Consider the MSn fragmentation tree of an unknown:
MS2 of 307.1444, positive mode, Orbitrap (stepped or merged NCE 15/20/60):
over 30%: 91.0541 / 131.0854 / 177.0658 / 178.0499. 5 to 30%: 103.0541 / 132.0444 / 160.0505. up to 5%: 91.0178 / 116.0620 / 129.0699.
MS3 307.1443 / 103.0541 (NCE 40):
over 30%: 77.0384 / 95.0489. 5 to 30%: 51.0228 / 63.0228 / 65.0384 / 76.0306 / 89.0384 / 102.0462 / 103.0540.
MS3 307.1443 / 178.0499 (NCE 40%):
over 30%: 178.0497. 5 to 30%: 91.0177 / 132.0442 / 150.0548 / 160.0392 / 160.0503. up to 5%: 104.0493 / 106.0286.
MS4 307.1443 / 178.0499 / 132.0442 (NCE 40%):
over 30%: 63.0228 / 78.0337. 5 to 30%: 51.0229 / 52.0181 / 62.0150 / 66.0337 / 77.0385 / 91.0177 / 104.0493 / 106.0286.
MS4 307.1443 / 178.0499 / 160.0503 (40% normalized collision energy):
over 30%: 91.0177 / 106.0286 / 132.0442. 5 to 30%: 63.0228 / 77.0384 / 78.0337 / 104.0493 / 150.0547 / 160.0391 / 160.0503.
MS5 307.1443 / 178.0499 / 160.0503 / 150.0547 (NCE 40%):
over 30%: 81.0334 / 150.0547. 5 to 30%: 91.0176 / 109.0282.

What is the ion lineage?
C19H19N2O2+, minus C11H12N2O2 gives C8H7+
{"adduct": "[M+H]+", "formula": "C19H18N2O2", "smiles": "Cc1nc2c(C(=O)NC3(c4ccccc4)CCC3)cccc2o1"}
